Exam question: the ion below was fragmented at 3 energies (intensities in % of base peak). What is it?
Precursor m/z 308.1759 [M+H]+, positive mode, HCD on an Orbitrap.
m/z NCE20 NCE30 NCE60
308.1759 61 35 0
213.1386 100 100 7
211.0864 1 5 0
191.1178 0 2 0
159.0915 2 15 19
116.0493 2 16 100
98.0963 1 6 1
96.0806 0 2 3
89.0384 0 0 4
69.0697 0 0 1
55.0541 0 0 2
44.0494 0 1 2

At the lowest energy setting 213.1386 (C14H17N2+) is the base peak; at the highest, 116.0493 (C8H6N+) is.
What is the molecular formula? C19H21N3O. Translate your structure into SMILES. N#Cc1ccc(CN2CCCC(COc3ccncc3)C2)cc1.
